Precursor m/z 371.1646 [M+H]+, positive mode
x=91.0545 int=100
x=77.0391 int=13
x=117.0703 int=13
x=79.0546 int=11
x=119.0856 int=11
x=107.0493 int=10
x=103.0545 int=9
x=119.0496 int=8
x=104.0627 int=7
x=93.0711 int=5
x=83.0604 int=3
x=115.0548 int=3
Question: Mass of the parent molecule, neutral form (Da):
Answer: 370.1562
Question: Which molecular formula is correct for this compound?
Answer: C17H26N2O5S
Question: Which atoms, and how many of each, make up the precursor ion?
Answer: C17H27N2O5S+
Question: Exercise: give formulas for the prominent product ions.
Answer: 119.0856 C9H11+; 117.0703 C9H9+; 91.0545 C7H7+; 79.0546 C6H7+; 77.0391 C6H5+
Question: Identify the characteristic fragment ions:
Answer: 91.0545 = benzyl/tropylium; 77.0391 = phenyl
Question: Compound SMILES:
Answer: CCOC(=O)N1CCN(S(=O)(=O)c2cc(C(C)C)ccc2OC)CC1
Question: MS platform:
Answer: Bruker timsTOF Pro 2
Question: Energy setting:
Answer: 60 eV
